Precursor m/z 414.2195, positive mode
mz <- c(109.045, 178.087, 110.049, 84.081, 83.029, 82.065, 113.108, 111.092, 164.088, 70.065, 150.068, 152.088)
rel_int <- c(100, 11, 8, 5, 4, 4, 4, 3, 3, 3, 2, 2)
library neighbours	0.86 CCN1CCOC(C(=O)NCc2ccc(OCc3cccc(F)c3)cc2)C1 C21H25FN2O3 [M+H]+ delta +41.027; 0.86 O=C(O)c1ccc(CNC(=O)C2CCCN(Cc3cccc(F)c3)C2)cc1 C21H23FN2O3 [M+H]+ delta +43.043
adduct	[M+H]+
candidate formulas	C23H28FN3O3 (+1.8 ppm), C17H29FN7O2P (+4.3 ppm), C16H25F2N9O2 (+5.6 ppm), C18H34F3N3S2 (-5.8 ppm), C18H26F3N7O (-6.9 ppm); 82 CHNOPSFCl formulas within 10 ppm
formula	C23H28FN3O3
fragments	164.088 C10H11FN+, 113.108 C6H13N2+, 111.092 C6H11N2+, 109.045 C7H6F+, 84.081 C5H10N+, 82.065 C5H8N+, 70.065 C4H8N+
rdbe	11
smiles	O=C(CN1CCCN(Cc2ccc(F)cc2)CC1)Nc1ccc2c(c1)OCCCO2
instrument	Bruker timsTOF Pro 2
collision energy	60 eV
ccs	199.8
